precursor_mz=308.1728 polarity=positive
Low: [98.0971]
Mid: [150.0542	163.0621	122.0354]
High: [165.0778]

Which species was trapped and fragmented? [M+H]+. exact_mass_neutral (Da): 307.1644. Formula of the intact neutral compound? C14H21N5O3. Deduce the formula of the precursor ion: C14H22N5O3+. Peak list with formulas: 165.0778 C7H9N4O+, 163.0621 C7H7N4O+, 150.0542 C8H8NO2+, 122.0354 C5H4N3O+. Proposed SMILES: CC1CC(C(=O)O)CN(C(=O)Nc2cnc(N(C)C)nc2)C1. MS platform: Bruker timsTOF Pro 2. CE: 40 eV. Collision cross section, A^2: 175.1.
